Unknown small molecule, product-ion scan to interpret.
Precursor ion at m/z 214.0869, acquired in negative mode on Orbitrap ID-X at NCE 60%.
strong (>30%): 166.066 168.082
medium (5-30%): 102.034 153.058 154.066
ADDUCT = [M-H]-
PRECURSOR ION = C13H12NO2-
FRAGMENTS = 168.082 C12H10N-, 166.066 C12H8N-, 154.066 C11H8N-, 153.058 C11H7N-, 102.034 C7H4N-
FORMULA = C13H13NO2
RDBE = 8
SMILES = C1(C)(C)CC1(C(=O)O)c1cccc(C#N)c1
